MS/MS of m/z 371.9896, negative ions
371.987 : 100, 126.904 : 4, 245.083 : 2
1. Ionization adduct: [M-H]-
2. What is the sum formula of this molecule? C17H12INO
3. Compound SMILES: O=C(c1ccc(I)cc1)c1c[nH]cc1-c1ccccc1
4. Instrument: Orbitrap ID-X
5. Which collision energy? NCE 20
